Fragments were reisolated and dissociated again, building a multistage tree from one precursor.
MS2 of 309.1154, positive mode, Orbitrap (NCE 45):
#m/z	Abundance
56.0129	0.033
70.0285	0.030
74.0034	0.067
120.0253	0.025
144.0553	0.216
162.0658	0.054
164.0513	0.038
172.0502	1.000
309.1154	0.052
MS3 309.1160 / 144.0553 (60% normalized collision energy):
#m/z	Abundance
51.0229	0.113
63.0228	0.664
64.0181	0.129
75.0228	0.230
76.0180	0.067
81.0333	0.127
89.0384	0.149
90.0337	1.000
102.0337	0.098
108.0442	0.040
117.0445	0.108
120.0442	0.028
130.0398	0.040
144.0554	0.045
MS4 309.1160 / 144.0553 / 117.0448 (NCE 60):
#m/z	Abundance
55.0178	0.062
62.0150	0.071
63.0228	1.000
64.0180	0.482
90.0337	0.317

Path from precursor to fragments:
C14H15F2N4O2+, minus C6H9F2NO2 gives C8H6N3+, minus CHN gives C7H5N2+
Q: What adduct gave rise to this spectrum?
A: [M+H]+
Q: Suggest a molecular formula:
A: C14H14F2N4O2
Q: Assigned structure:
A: [nH]1ncnc1-c1ccc(C(=O)N2CCOC(C(F)F)C2)cc1
